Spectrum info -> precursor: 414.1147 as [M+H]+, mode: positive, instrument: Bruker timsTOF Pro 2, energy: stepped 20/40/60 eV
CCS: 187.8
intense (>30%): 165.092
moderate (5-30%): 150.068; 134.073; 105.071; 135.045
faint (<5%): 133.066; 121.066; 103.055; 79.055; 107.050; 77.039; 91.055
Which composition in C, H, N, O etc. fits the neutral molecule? C19H24ClNO5S
Propose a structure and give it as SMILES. CCOc1cc(C)c(Cl)cc1S(=O)(=O)NCCc1ccc(OC)c(OC)c1
